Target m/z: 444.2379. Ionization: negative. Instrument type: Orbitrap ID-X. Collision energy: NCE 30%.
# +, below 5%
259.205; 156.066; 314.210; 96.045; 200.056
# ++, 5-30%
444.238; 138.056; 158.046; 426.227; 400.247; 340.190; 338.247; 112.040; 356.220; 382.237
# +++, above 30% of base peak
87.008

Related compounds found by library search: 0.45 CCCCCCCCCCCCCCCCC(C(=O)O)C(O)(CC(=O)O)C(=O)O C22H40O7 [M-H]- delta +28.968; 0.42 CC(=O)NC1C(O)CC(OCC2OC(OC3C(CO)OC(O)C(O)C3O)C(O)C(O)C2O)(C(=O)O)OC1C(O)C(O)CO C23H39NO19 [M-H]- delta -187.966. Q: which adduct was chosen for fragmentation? [M-H]-. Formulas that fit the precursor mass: C17H38F2N5O2PS (0.0 ppm), C20H35F4NO5 (+0.1 ppm), C23H34F3NO4 (+2.7 ppm), C25H35NO6 (-2.8 ppm), C18H35ClF3N5O2 (+4.6 ppm); 44 CHNOPSFCl formulas within 5 ppm. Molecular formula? C25H35NO6. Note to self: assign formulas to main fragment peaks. 158.046 C6H8NO4-; 138.056 C7H8NO2-; 87.008 C3H3O3-. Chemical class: Sesquiterpenoids. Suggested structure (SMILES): CC=C(C)C1C=CC2CC(C)CC(C)C2C1C(O)=C1C(=O)NC(CC(C)(O)C(=O)O)C1=O. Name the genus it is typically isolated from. Chaetomium.
